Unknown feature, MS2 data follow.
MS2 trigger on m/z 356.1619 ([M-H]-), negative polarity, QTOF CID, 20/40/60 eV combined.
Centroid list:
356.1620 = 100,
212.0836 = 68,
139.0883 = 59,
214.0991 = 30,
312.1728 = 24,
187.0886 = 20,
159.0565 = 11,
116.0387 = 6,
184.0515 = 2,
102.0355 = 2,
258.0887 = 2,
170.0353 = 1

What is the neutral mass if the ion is [M-H]-? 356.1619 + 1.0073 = 357.1692 Da.
Q: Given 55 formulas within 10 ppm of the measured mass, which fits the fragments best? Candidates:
C10H25FN7O4P +0.6 ppm, 97%
C19H23N3O4 +0.9 ppm, 100%
C11H27N5O6S +2.7 ppm, 88%
Top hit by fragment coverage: C19H23N3O4 [+0.9 ppm, RDBE 10]
Identify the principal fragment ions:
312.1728 C18H22N3O2-, loss of carbon dioxide (CO2)
214.0991 C12H12N3O-, loss of C7H10O3
212.0836 C12H10N3O-, loss of C7H12O3
159.0565 C9H7N2O-, loss of C10H15NO3
139.0883 C7H11N2O-, loss of C12H11NO3
116.0387 C7H4N2-, loss of C12H18NO4
For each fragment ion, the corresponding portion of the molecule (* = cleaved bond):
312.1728 *C1CCCN1C(=O)c1cccc(-c2noc(CC(C)(C)C)n2)c1
159.0565 *Cc1nc(-c2cccc(*)c2)no1
139.0883 *c1noc(CC(C)(C)C)n1
Our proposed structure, CC(C)(C)Cc1nc(-c2cccc(C(=O)N3CCCC3C(=O)O)c2)no1, matches the formula C19H23N3O4.
